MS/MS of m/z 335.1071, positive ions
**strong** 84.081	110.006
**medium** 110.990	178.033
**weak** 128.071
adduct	[M+H]+
formula	C16H18N2O4S
fragments	178.033 C9H8NOS+, 128.071 C6H10NO2+, 84.081 C5H10N+
diagnostic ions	84.081 = tetrahydropyridinium (piperidine type)
smiles	Cc1oc(-c2cccs2)nc1CC(=O)N1CCCCC1C(=O)O
instrument	Bruker timsTOF Pro 2
collision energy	60 eV
ccs	179.2
